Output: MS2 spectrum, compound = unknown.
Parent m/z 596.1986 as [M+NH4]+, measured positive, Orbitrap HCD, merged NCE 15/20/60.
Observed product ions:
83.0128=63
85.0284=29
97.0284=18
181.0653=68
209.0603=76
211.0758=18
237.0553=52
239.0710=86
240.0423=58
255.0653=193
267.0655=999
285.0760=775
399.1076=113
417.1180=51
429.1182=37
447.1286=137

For [M+NH4]+ the neutral molecule weighs 596.1986 - 18.0338 = 578.1648.
397 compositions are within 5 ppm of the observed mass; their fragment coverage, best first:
C23H31N8O4PS2 +0.1 ppm, 100%
C28H26N4O10 -0.2 ppm, 100%
C24H22F4N8O5 -0.3 ppm, 100%
C27H30O14 +2.1 ppm, 100%
Tie-break: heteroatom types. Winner C27H30O14 (+2.1 ppm, RDBE 13); runner-up C28H26N4O10 needs more element kinds.
My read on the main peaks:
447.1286 C22H23O10+, loss of C5H11NO4
399.1076 C21H19O8+, loss of C6H15NO6
285.0760 C16H13O5+, loss of C11H21NO9
267.0655 C16H11O4+, loss of C11H23NO10
255.0653 C15H11O4+, loss of C12H23NO10
Possible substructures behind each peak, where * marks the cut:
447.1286 *OCC1OC(Oc2cc3c(c(OC)c2CO)C(=O)c2ccccc2C3=O)C(O)C(O)C1O
285.0760 *Oc1cc2c(c(OC)c1CO)C(=O)c1ccccc1C2=O
267.0655 *c1cc2c(c(OC)c1CO)C(=O)c1ccccc1C2=O
What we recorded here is damnacanthol-3-O-beta-primeveroside, with formula C27H30O14 and SMILES COc1c(CO)c(OC2OC(COC3OCC(O)C(O)C3O)C(O)C(O)C2O)cc2c1C(=O)c1ccccc1C2=O.
